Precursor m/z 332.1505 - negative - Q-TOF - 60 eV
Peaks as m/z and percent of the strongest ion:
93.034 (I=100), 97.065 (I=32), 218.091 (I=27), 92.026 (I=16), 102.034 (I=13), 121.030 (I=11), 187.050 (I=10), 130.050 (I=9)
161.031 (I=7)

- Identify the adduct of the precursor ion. [M-H]-
- Best-fit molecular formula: C18H23NO5
- Structure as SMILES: O=C(O)C1CN(C(=O)c2ccccc2OC2CCCCC2)CCO1
